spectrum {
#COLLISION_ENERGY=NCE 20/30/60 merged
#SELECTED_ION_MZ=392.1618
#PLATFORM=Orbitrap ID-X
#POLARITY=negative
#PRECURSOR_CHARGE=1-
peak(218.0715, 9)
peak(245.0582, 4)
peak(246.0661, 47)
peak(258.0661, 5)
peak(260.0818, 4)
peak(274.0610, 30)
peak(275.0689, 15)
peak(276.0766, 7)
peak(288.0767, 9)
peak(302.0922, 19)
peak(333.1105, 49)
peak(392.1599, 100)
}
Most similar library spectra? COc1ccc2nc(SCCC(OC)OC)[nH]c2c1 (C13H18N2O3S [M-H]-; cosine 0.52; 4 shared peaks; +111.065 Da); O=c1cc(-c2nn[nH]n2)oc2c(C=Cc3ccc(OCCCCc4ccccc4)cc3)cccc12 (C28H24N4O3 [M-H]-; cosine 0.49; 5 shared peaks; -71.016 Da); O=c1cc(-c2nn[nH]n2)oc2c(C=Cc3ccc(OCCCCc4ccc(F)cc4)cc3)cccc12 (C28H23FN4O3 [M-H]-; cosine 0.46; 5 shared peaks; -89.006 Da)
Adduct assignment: [M-H]-
Which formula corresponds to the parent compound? C22H23N3O4
Determine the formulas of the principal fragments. 302.0922 C18H12N3O2-; 288.0767 C17H10N3O2-; 276.0766 C16H10N3O2-; 274.0610 C16H8N3O2-; 246.0661 C15H8N3O-
What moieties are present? methoxy; aniline nitrogen; benzene ring; pyrimidine; alkyne
Library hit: Erlotinib
Any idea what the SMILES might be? C#Cc1cccc(Nc2ncnc3cc(OCCOC)c(OCCOC)cc23)c1
